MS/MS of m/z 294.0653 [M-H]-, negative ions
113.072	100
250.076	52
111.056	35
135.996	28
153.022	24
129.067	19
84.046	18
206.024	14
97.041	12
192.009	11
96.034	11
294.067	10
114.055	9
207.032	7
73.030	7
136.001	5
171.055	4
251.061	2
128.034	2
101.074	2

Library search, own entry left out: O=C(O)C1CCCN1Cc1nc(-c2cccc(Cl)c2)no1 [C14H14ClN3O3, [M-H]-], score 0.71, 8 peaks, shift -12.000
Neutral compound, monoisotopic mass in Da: 295.0724
Formula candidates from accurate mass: C13H14ClN3O3 (+0.7 ppm), C11H16ClF2N3S (+1.4 ppm), C10H14FNO8 (+7.6 ppm), C10H13F3N3O2P (+9.6 ppm); 43 CHNOPSFCl formulas within 10 ppm
From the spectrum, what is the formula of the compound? C13H14ClN3O3
Peak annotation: 250.076 C12H13ClN3O-; 153.022 C7H6ClN2-; 84.046 C4H6NO-
Assigned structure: CC(C(=O)O)N(C)Cc1nc(-c2cccc(Cl)c2)no1
Instrument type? Bruker timsTOF Pro 2
CE: 20/40/60 eV combined
CCS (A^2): 177.5
